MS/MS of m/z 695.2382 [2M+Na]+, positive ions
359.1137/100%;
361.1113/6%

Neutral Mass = 336.1241
Formula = C17H21ClN2O3
Rdbe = 8
Instrument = Bruker timsTOF Pro 2
Collision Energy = 20 eV
Ccs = 247.5
